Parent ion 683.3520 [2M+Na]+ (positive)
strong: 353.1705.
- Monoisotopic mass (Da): 330.1804
- Formula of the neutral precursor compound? C16H22N6O2
- Major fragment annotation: 353.1705 C16H22N6NaO2+
- Which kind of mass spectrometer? Bruker timsTOF Pro 2
- Energy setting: 20 eV
- CCS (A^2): 250.4
